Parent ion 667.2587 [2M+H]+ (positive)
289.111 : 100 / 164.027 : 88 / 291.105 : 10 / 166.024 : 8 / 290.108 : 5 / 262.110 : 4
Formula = C17H20ClN3O2
Groups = amide, benzene ring, indole, aryl chloride
Smiles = NC(=O)C1(NC(=O)Cn2ccc3ccc(Cl)cc32)CCCCC1
Instrument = Bruker timsTOF Pro 2
Collision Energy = 60 eV
Ccs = 247.2
